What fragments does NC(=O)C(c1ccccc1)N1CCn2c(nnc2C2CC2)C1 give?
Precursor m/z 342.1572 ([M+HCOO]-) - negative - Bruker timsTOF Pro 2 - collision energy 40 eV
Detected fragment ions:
LOW | 208.075
MID | 225.113	162.093
HIGH | 122.071
CCS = 250.5
